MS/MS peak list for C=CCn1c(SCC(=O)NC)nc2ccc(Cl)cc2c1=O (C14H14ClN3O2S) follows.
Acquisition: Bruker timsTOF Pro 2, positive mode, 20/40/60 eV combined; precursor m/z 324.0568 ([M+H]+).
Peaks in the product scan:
Dominant: m/z 293.016 [C13H10ClN2O2S+]
Intermediate: m/z 166.006, 252.983 [C10H6ClN2O2S+]
Minor: m/z 111.000, 324.058 [C14H15ClN3O2S+], 224.989 [C9H6ClN2OS+], 195.962 [C8H3ClNOS+], 102.034, 138.011
Collision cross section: 170.0
